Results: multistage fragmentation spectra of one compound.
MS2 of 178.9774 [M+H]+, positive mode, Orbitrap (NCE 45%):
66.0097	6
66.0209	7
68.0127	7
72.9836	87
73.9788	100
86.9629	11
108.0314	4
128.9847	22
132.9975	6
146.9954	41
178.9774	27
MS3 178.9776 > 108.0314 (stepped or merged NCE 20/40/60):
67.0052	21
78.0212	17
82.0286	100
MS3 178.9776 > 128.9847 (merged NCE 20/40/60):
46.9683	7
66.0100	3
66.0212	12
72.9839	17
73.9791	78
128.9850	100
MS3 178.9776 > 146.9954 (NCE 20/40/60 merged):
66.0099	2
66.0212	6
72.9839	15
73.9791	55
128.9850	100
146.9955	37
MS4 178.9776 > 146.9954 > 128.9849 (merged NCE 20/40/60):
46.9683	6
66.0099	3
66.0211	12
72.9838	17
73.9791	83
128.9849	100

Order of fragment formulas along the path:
C5H5Cl2N2O+ -(Cl2H)-> C5H4N2O+
C5H5Cl2N2O+ -(CH3Cl)-> C4H2ClN2O+
{"formula": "C5H4Cl2N2O", "smiles": "COc1cc(Cl)nnc1Cl", "name": "3,6-dichloro-4-methoxypyridazine"}
